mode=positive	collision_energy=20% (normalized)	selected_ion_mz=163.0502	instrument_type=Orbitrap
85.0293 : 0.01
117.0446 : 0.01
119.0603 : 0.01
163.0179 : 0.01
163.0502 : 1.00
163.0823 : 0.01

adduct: [M+H]+
formula: C8H6N2O2
smiles: O=C(O)c1ccn2ccnc2c1
